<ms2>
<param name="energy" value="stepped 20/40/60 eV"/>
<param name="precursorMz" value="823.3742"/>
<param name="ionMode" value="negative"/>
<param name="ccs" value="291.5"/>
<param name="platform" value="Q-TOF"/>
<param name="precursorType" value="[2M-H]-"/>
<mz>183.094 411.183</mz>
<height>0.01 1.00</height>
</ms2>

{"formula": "C25H24N4O2", "fragments": "411.183 C25H23N4O2-", "groups": "amide; benzene ring; pyridine; piperidine; imidazole", "smiles": "c1cc(OCc2ccccc2)ncc1C(=O)N1CCC(c2nc3ccccc3[nH]2)CC1", "name": "2-{1-[6-(benzyloxy)pyridine-3-carbonyl]piperidin-4-yl}-1H-1,3-benzodiazole"}
